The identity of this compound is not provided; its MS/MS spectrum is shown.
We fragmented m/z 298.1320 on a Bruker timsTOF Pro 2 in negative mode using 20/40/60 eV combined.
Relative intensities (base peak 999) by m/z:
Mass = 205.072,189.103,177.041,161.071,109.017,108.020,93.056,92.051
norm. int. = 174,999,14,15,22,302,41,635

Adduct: [M-H]-
Formula: C15H17N5O2
Smiles: O=C(Nc1ccccc1)C1CCCN1C(=O)Nc1cn[nH]c1
Name: N2-phenyl-N1-(1H-pyrazol-4-yl)pyrrolidine-1,2-dicarboxamide
